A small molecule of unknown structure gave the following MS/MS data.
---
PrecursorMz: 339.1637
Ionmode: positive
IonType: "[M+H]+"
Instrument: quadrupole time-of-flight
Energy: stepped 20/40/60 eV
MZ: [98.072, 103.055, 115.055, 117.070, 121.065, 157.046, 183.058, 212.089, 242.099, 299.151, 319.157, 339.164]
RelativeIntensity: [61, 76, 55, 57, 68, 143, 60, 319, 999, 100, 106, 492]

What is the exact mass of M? 338.1554
Elemental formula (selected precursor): C16H21F2N4O2+
What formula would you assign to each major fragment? 242.099 C12H14F2NO2+; 212.089 C11H12F2NO+; 157.046 C8H7F2O+
What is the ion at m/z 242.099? C12H14F2NO2+
Identify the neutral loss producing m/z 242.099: C4H7N3
Which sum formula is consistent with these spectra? C16H20F2N4O2
Degree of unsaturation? 8
Which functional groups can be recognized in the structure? tertiary amine, benzene ring, morpholine
Deduced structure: Cc1nnc(CN2CCOC(c3cccc(OC(F)F)c3)C2)n1C
